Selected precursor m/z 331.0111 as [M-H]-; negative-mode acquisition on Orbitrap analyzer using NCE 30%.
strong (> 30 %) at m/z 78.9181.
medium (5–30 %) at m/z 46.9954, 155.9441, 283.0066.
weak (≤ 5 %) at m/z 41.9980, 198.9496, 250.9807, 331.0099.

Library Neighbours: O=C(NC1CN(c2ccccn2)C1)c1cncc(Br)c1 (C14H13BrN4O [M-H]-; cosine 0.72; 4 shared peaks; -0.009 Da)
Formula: C12H17BrN2O2S
Fragments: 283.0066 C11H12BrN2O2-, 250.9807 C10H8BrN2O-, 155.9441 C5H3BrN-, 78.9181 Br-, 46.9954 CH3S-
Neutral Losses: CH4S (methanethiol) to 283.0066
Smiles: COC(CCSC)CNC(=O)c1cncc(Br)c1
